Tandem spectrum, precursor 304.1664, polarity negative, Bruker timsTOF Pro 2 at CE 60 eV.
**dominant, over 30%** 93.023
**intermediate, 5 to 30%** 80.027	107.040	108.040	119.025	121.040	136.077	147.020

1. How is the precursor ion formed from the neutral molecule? [M-H]-
2. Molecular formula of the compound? C16H23N3O3
3. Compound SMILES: CCOCC(=O)N1CCC(C(=O)Nc2cc(C)ccn2)CC1
